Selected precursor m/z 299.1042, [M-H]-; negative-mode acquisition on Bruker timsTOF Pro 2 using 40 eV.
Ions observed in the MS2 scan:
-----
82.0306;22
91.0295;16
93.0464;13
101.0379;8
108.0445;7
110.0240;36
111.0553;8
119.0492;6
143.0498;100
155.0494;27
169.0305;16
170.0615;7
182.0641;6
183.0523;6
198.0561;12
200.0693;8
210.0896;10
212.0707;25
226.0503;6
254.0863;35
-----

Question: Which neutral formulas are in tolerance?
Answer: C9H22ClN4O3P (-1.1 ppm), C16H16N2O4 (+1.6 ppm), C14H21FN2S2 (-5.1 ppm); 43 CHNOPSFCl formulas within 10 ppm
Question: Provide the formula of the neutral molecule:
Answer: C16H16N2O4
Question: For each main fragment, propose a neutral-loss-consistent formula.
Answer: 155.0494 C11H7O-, 143.0498 C10H7O-, 110.0240 C5H4NO2-
Question: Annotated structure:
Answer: NC(=O)C1(O)CCN(C(=O)c2ccc(-c3ccccc3)o2)C1
